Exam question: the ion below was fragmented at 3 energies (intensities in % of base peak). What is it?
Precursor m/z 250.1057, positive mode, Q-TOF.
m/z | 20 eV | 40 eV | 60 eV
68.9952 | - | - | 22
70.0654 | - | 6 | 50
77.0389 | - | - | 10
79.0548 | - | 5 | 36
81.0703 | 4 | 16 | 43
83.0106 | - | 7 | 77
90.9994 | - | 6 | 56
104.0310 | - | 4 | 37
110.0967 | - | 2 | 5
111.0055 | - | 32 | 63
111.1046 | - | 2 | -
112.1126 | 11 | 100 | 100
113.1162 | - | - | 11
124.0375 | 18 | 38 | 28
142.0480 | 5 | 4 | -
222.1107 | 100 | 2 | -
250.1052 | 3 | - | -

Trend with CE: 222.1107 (C10H15F3NO+) dominant early, 112.1126 (C7H14N+) dominant late.
1. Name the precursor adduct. [M+H-CH3OH]+
2. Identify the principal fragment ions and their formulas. 222.1107 C10H15F3NO+; 124.0375 C4H5F3N+; 112.1126 C7H14N+; 111.0055 C3H2F3O+; 104.0310 C4H4F2N+; 90.9994 C3HF2O+; 83.0106 C2H2F3+; 81.0703 C6H9+
3. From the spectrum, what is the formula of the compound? C12H18F3NO3
4. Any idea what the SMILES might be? COC(=O)C1(N(C)C(=O)CC(F)(F)F)CCCCC1
